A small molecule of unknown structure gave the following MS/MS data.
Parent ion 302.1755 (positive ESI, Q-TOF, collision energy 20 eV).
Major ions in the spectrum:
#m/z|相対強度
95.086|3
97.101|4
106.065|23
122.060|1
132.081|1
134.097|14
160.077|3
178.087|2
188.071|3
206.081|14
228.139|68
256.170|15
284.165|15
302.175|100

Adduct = [M+H]+
Fragments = 284.165 C18H22NO2+, 256.170 C17H22NO+, 228.139 C15H18NO+, 206.081 C11H12NO3+, 188.071 C11H10NO2+, 134.097 C9H12N+, 106.065 C7H8N+, 97.101 C7H13+
Formula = C18H23NO3
Smiles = CC(Cc1ccc(NC(=O)C2CCC=CCC2)cc1)C(=O)O
